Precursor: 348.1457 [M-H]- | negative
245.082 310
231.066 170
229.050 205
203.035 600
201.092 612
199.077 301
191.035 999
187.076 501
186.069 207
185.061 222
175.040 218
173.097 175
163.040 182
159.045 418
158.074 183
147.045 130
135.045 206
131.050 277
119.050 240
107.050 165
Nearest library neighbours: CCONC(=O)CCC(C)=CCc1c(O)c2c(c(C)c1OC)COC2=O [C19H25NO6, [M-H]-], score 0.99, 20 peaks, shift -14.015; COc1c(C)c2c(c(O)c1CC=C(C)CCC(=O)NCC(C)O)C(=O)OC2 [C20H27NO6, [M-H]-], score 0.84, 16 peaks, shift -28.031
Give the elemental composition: C18H23NO6
Key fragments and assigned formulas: 201.092 C13H13O2-, 191.035 C10H7O4-, 187.076 C12H11O2-
Substructures: lactone, amide, phenol, methoxy, benzene ring
Structure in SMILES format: CONC(=O)CCC(C)=CCc1c(O)c2c(c(C)c1OC)COC2=O
Q: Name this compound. 6-(4-hydroxy-6-methoxy-7-methyl-3-oxo-1,3-dihydro-2-benzofuran-5-yl)-N-methoxy-4-methylhex-4-enamide
MS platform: Bruker timsTOF Pro 2
Energy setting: 60 eV
Collision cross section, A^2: 182.8
